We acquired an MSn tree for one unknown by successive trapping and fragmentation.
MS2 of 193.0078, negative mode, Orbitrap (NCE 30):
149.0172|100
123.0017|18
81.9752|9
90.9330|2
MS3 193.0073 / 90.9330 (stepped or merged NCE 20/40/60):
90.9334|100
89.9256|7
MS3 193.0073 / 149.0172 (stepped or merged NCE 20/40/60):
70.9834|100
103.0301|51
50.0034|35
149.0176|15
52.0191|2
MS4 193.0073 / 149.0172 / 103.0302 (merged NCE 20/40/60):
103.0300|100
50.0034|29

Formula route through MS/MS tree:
C8H5N2O2S-, minus CO2 gives C7H5N2S-, minus CH2S gives C6H3N2-
- Ion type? [M-H]-
- Which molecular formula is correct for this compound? C8H6N2O2S
- Putative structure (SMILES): Cc1nsc2ncc(C(=O)O)cc12
- Exam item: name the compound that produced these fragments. 3-methyl-[1,2]thiazolo[5,4-b]pyridine-5-carboxylic acid
